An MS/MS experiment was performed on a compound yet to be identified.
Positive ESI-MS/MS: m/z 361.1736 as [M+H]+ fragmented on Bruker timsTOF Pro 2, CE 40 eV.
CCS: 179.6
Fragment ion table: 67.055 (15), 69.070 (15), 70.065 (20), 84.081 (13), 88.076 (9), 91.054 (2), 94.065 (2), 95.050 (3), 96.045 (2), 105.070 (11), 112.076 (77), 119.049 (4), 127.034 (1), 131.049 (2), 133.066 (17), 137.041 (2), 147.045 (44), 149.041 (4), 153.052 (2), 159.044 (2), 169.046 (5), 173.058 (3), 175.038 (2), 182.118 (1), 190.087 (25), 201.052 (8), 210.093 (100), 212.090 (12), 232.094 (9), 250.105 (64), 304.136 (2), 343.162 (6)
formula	C17H23F3N2O3
smiles	C(=O)(C1CCC(N)C1)N(C)CC(O)COc1ccccc1C(F)(F)F
name	3-amino-N-{2-hydroxy-3-[2-(trifluoromethyl)phenoxy]propyl}-N-methylcyclopentane-1-carboxamide
